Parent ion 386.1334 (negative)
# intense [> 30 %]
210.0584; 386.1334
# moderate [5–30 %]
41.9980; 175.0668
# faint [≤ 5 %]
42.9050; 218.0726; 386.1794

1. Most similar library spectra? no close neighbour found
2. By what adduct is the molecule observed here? [M-H]-
3. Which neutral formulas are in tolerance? C14H24ClF6NO2 (+1.8 ppm), C20H22FN3O2S (-2.6 ppm), C14H21F4N3O5 (-2.7 ppm), C15H25F3NO5P (-4.0 ppm), C22H26ClNOS (-4.4 ppm); 59 CHNOPSFCl formulas within 5 ppm
4. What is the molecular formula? C20H22FN3O2S
5. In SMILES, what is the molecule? c1(C(=O)NCCC(CCO)c2cccs2)cc(-c2ccc(F)cc2)nn1C
6. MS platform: Orbitrap ID-X
7. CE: NCE 20
